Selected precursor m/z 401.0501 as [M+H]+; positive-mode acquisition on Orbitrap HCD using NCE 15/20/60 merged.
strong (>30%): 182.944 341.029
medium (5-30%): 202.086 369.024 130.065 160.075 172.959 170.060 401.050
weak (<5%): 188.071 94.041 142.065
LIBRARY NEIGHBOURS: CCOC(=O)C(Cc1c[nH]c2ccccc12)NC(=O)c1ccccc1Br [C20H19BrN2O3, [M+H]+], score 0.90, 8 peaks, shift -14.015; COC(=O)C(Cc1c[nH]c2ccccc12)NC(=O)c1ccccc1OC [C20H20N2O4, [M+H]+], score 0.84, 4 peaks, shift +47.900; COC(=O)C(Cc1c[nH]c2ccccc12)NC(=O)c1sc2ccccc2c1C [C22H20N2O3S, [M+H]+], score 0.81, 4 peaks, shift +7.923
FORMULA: C19H17BrN2O3
PRECURSOR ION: C19H18BrN2O3+
FRAGMENTS: 341.029 C17H14BrN2O+; 202.086 C12H12NO2+; 182.944 C7H4BrO+
DIAGNOSTIC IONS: 130.065 = indolylmethyl (quinolinium)
CLASS: Benzene and substituted derivatives / Benzoic acids and derivatives
GROUPS: ester, amide, methoxy, benzene ring, indole, aryl bromide
SMILES: COC(=O)C(Cc1c[nH]c2ccccc12)NC(=O)c1ccc(Br)cc1
